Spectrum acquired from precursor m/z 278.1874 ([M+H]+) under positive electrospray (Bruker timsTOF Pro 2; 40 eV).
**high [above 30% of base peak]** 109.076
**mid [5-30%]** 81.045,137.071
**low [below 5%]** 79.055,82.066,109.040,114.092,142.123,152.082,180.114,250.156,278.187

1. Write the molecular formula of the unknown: C15H23N3O2
2. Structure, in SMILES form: CCn1cc(CC(=O)N2CCOCC2C2CCC2)cn1
3. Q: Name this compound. 1-(3-cyclobutylmorpholin-4-yl)-2-(1-ethyl-1H-pyrazol-4-yl)ethan-1-one
